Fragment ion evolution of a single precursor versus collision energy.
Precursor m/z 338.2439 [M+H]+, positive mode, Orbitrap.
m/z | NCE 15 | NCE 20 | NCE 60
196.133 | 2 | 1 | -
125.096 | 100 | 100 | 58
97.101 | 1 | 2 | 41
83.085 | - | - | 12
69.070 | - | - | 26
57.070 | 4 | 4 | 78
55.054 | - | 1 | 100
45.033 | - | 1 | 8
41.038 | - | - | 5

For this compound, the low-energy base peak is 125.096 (C8H13O+) and the high-energy base peak is 55.054 (C4H7+).
FORMULA: C18H31N3O3
SMILES: CC(C)COC(C)c1noc(CN(C)C(=O)C2C(C)(C)C2(C)C)n1
